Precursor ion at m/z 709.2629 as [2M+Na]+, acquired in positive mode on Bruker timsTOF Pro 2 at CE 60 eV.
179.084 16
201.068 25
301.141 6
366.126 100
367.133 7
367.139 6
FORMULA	C15H22FN3O3S
PRECURSOR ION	C30H44F2N6NaO6S2+
SMILES	Cc1ccc(CNC(=O)N2CCCN(S(C)(=O)=O)CC2)cc1F
